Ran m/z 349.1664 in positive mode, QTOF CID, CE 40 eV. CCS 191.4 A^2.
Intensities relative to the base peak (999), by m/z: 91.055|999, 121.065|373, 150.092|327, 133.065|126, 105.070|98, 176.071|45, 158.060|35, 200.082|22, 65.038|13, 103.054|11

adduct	[M+H]+
formula	C20H20N4O2
groups	phenol, urea, benzene ring, pyrazole
smiles	O=C(Nc1ccn(Cc2ccccc2)n1)N1CCc2ccc(O)cc2C1
